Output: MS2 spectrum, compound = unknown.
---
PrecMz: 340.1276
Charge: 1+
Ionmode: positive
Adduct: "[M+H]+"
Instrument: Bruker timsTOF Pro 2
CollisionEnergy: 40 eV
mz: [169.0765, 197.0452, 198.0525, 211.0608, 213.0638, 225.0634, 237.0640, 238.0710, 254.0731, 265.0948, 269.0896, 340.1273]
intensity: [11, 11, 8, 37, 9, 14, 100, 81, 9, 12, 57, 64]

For [M+H]+ the neutral molecule weighs 340.1276 - 1.0073 = 339.1203.
formula_candidates=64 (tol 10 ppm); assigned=C16H16F3N3O2; error=+2.5 ppm; rdbe=9
Given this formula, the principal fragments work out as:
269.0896 C13H12F3N2O+, loss of C3H5NO
265.0948 C14H12F3N2+, loss of C2H5NO2
238.0710 C12H9F3N2+, loss of C4H8NO2
237.0640 C12H8F3N2+, loss of C4H9NO2
225.0634 C11H8F3N2+, loss of C5H9NO2
213.0638 C10H8F3N2+, loss of C6H9NO2
198.0525 C10H7F3N+, loss of C6H10N2O2
197.0452 C10H6F3N+, loss of C6H11N2O2
169.0765 C11H9N2+, loss of C5H8F3NO2
Bond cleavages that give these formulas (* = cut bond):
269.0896 *C(CN(*)c1ccnc2cc(C(F)(F)F)ccc12)OC
265.0948 *C1CC(*)N(c2ccnc3cc(C(F)(F)F)ccc23)C1
225.0634 *CN(*)c1ccnc2cc(C(F)(F)F)ccc12
213.0638 *N(*)c1ccnc2cc(C(F)(F)F)ccc12
What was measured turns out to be COC1CC(C(N)=O)N(c2ccnc3cc(C(F)(F)F)ccc23)C1, i.e. C16H16F3N3O2.
